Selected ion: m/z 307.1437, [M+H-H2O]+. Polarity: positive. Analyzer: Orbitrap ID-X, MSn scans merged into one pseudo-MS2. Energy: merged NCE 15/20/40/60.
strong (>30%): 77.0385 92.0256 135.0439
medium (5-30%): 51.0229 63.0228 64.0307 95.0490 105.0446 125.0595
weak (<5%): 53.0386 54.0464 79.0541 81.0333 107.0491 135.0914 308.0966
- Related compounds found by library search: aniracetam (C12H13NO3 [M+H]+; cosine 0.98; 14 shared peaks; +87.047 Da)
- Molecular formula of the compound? C19H20N2O3
- Which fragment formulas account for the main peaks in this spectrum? 135.0439 C8H7O2+, 92.0256 C6H4O+, 77.0385 C6H5+
- Lost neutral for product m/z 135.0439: C11H12N2
- Connectivity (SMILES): c1cccc(C2(O)CC(CC)=NN2C(=O)c2ccc(OC)cc2)c1
